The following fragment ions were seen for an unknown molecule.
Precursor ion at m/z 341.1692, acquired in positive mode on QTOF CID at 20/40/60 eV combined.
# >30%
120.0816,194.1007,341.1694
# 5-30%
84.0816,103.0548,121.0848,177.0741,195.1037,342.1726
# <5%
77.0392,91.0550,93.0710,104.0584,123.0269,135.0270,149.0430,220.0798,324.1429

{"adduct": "[M+H]+", "neutral_mass": "340.1609", "precursor_ion": "C20H25N2OS+", "fragments": "194.1007 C11H16NS+; 177.0741 C11H13S+; 135.0270 C8H7S+; 120.0816 C8H10N+; 103.0548 C8H7+; 91.0550 C7H7+; 84.0816 C5H10N+; 77.0392 C6H5+", "diagnostic_ions": "120.0816 = phenylalanine immonium; 91.0550 = benzyl/tropylium; 77.0392 = phenyl", "formula": "C20H24N2OS", "rdbe": "10", "groups": "amide, primary amine, thioether, benzene ring, pyrrolidine", "smiles": "NC(Cc1ccccc1)C(=O)N1CCC(CSc2ccccc2)C1"}
